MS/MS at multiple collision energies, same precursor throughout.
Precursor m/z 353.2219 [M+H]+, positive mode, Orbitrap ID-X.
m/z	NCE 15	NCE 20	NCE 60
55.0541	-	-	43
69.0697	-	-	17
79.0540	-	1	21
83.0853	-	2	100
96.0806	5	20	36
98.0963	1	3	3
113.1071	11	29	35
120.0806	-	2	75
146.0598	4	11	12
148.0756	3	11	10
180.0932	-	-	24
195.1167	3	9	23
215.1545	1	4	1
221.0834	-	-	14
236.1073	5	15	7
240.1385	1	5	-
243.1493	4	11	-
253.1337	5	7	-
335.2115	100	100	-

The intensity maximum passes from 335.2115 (C22H27N2O+) at low energy to 83.0853 (C6H11+) at high energy.
Give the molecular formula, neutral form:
C22H28N2O2
Predicted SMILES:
Cc1ccc(C(O)(C(=O)NNC2CCCCC2)c2ccc(C)cc2)cc1
